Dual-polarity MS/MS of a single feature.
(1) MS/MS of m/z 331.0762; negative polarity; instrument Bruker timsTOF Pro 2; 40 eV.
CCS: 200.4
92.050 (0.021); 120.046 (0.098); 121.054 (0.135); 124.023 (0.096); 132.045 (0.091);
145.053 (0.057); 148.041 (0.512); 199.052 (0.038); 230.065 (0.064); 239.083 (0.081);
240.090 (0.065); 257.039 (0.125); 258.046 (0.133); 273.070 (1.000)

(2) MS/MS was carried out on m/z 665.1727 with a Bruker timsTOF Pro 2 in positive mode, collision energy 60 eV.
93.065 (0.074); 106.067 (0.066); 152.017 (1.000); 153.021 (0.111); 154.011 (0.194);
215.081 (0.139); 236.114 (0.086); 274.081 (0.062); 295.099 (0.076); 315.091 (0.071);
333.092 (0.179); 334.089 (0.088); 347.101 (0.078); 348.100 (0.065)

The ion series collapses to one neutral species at 332.0835 from 331.0762 as [M-H]-, 332.0827 from 665.1727 as [2M+H]+.
- Identify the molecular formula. C16H16N2O4S
- Product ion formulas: from the [2M+H]+ precursor, 152.017 C7H6NOS+; 106.067 C7H8N+
- Structural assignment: Cc1cc(OCC(=O)O)ccc1NC(=O)c1csc(C2CC2)n1
